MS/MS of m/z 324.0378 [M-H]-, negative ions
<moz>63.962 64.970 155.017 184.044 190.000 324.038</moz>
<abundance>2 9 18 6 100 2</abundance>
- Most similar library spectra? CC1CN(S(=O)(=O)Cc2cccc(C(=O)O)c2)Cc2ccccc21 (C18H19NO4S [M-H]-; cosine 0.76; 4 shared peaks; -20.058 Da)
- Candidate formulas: C14H7N5O5 (+1.1 ppm), C8H14F3NO7S (+2.4 ppm), C11H8FN5O6 (-2.4 ppm), C14H15NO4S2 (+2.5 ppm), C17H12ClN3S (+3.2 ppm); 40 CHNOPSFCl formulas within 5 ppm
- MolecularFormula: C14H15NO4S2
- What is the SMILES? Cc1ccc(C(=O)O)cc1S(=O)(=O)N(C)Cc1cccs1
- Instrument: Orbitrap ID-X
- Energy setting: NCE 30%
